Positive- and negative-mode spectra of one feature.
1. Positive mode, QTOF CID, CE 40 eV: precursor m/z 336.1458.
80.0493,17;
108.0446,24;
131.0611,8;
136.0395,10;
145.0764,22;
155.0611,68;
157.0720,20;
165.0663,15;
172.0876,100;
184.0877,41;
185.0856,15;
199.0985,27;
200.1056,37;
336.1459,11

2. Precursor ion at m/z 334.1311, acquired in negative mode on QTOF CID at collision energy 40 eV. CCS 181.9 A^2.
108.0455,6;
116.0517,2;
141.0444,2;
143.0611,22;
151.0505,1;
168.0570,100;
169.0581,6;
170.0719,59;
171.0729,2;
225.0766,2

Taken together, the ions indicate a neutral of 335.1385 from 336.1458 as [M+H]+, 335.1384 from 334.1311 as [M-H]-.
Which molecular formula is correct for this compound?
C18H17N5O2
Annotated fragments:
from the [M-H]- precursor, 170.0719 C10H8N3-; 168.0570 C10H6N3-; 143.0611 C9H7N2-; 108.0455 C6H6NO-
Output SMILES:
O=C(c1cnc(C2CC2)o1)N1CCc2nc[nH]c2C1c1cccnc1
Which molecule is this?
3-[5-(2-cyclopropyl-1,3-oxazole-5-carbonyl)-3H,4H,5H,6H,7H-imidazo[4,5-c]pyridin-4-yl]pyridine
